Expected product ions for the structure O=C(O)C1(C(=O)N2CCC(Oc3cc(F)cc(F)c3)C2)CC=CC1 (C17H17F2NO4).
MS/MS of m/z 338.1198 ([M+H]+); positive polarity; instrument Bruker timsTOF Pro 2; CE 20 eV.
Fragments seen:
TALL (above 30% of base peak): 226.068 292.115 320.110 338.120
MEDIUM (5-30%): 200.089
SHORT (below 5%): 111.045 183.062 198.036
Collision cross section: 178.4
